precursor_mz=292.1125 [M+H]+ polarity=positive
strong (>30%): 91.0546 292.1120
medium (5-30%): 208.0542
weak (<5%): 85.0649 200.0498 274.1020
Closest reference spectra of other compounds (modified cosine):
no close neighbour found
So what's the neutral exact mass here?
291.1041
Possible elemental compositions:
C9H20F3N3S2 (+0.5 ppm), C11H15F6NO (-1.9 ppm), C14H17N3O2S (+3.7 ppm), C9H18ClN7S (+6.6 ppm), C9H15F2N7S (-8.8 ppm); 37 CHNOPSFCl formulas within 10 ppm
Chemical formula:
C14H17N3O2S
What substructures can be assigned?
thioether, benzene ring
In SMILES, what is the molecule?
O=c1[nH]nc(SCc2ccccc2)n1CC1CCCO1
Identify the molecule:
3-(benzylsulfanyl)-4-[(oxolan-2-yl)methyl]-4,5-dihydro-1H-1,2,4-triazol-5-one
Which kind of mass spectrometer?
Bruker timsTOF Pro 2
Which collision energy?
stepped 20/40/60 eV
